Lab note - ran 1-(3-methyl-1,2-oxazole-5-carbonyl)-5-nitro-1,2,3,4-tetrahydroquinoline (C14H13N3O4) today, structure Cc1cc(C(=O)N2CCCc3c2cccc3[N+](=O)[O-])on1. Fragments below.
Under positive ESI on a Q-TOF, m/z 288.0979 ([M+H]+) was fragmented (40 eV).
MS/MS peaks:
peak 172.076 5, peak 144.083 10 (C10H10N+), peak 132.081 25 (C9H10N+), peak 132.047 4 (C8H6NO+), peak 130.066 12 (C9H8N+), peak 119.037 8 (C7H5NO+), peak 117.055 7, peak 115.054 6 (C9H7+), peak 110.024 34 (C5H4NO2+), peak 104.049 4 (C7H6N+), peak 90.031 5, peak 82.029 100 (C4H4NO+)
CCS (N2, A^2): 164.0
